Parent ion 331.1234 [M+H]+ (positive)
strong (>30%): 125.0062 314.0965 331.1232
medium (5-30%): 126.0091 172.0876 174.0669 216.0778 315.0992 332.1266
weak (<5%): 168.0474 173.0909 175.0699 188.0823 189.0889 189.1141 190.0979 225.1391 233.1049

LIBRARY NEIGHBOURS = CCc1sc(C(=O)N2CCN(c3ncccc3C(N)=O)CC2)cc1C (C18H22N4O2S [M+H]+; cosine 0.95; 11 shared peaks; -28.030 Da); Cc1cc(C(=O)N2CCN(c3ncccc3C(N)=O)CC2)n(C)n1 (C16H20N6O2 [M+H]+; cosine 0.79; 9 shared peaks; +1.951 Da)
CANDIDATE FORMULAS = C16H18N4O2S (+3.3 ppm), C10H20F2N4O4S (-3.7 ppm), C11H18F4N4OS (+7.2 ppm), C13H14N8O3 (-8.4 ppm), C17H19N2O3P (+8.5 ppm); 66 CHNOPSFCl formulas within 10 ppm
FORMULA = C16H18N4O2S
FRAGMENTS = 314.0965 C16H16N3O2S+; 216.0778 C11H10N3O2+; 188.0823 C10H10N3O+; 174.0669 C9H8N3O+; 172.0876 C10H10N3+; 125.0062 C6H5OS+
NEUTRAL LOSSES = H3N (ammonia) to 314.0965
RDBE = 10
GROUPS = amide, pyridine, piperazine, thiophene
SMILES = Cc1ccsc1C(=O)N1CCN(c2ncccc2C(N)=O)CC1
INSTRUMENT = Bruker timsTOF Pro 2
COLLISION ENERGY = 20 eV
